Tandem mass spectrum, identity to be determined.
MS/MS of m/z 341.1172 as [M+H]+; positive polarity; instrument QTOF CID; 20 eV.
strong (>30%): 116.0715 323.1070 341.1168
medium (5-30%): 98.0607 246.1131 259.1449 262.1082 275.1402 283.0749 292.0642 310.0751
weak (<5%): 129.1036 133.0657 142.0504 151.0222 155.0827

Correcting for [M+H]+, the parent compound comes out at 341.1172 - 1.0073 = 340.1099 Da.
Mass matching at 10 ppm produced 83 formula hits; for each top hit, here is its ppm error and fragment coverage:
C12H21FN2O6S -1.5 ppm, 91%
C15H20N2O5S +1.9 ppm, 100%
C10H21ClN6O3S +4.4 ppm, 97%
Record: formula C15H20N2O5S; mass accuracy +1.9 ppm; RDBE 7; chosen by fragment support.
Going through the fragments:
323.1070 C15H19N2O4S+, loss of water (H2O)
310.0751 C14H16NO5S+, loss of methylamine (CH5N)
292.0642 C14H14NO4S+, loss of CH7NO
283.0749 C12H15N2O4S+, loss of C3H6O
246.1131 C14H16NO3+, loss of CH5NO2S
151.0222 C8H7OS+, loss of C7H14N2O4
142.0504 C6H8NO3+, loss of C9H13NO2S
116.0715 C5H10NO2+, loss of C10H11NO3S
98.0607 C5H8NO+, loss of C10H13NO4S
Assign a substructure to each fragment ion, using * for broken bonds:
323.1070 *C(=O)C1CCN(C(=O)CCc2ccc(S(=O)(=O)NC)cc2)C1
310.0751 *S(=O)(=O)c1ccc(CCC(=O)N2CCC(C(=O)O)C2)cc1
292.0642 *C(=O)C1CCN(C(=O)CCc2ccc(S(*)(=O)=O)cc2)C1
246.1131 *c1ccc(CCC(=O)N2CCC(C(=O)O)C2)cc1
Our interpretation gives 1-{3-[4-(methylsulfamoyl)phenyl]propanoyl}pyrrolidine-3-carboxylic acid (C15H20N2O5S): CNS(=O)(=O)c1ccc(CCC(=O)N2CCC(C(=O)O)C2)cc1
